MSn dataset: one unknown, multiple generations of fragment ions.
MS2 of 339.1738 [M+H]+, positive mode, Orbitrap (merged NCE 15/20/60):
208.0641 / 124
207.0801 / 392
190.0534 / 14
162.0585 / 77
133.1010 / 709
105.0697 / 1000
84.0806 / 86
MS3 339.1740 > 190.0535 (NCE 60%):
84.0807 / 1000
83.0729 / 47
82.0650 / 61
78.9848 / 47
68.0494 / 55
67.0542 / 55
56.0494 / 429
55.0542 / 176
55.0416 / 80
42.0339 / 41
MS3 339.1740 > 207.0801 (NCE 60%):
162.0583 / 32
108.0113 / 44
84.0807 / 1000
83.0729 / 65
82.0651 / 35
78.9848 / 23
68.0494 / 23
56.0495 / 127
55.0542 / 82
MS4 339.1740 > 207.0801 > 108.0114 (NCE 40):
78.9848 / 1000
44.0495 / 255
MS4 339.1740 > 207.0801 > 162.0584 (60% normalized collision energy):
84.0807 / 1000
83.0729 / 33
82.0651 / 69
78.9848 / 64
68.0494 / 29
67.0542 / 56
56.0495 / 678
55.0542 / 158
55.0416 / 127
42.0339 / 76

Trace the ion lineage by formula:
C17H27N2O3S+ -(C10H15N)-> C7H12NO3S+
Question: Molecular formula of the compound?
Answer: C17H26N2O3S
Question: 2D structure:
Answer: CCC(NC(=O)C1CCCN(S(C)(=O)=O)C1)c1ccc(C)cc1
Question: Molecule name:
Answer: 1-methanesulfonyl-N-[1-(4-methylphenyl)propyl]piperidine-3-carboxamide
